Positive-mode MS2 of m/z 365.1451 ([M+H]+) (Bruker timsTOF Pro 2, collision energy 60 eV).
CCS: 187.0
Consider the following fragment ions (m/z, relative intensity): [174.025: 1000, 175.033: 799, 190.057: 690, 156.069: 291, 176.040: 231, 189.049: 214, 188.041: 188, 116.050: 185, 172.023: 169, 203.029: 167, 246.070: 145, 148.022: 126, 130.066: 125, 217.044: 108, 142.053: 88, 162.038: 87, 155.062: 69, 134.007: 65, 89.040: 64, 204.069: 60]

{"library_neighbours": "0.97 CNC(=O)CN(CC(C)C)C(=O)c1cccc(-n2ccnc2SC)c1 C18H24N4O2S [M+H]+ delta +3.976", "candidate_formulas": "C17H21FN4O2S (+2.5 ppm), C9H25FN6O4S2 (+4.3 ppm), C21H26Cl2O (+4.8 ppm), C11H26FN2O8P (-8.9 ppm); 100 CHNOPSFCl formulas within 10 ppm", "formula": "C17H21FN4O2S", "smiles": "CNC(=O)CN(CCCF)C(=O)c1cccc(-n2ccnc2SC)c1"}
